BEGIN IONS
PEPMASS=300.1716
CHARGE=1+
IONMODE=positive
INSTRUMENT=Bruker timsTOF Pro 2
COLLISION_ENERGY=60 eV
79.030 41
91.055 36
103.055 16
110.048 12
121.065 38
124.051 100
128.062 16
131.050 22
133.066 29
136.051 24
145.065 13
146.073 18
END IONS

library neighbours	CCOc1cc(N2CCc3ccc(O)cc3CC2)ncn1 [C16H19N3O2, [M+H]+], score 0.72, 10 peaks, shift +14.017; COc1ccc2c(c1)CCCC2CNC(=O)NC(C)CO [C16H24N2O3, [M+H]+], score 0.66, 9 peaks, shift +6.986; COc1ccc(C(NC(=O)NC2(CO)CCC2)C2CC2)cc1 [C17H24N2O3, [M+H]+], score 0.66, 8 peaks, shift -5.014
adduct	[M+H]+
formula	C17H21N3O2
precursor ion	C17H22N3O2+
fragments	124.051 C5H6N3O+, 121.065 C8H9O+, 79.030 C4H3N2+
diagnostic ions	91.055 = benzyl/tropylium
smiles	CCOc1cc(N2CCC(c3ccc(OC)cc3)C2)ncn1
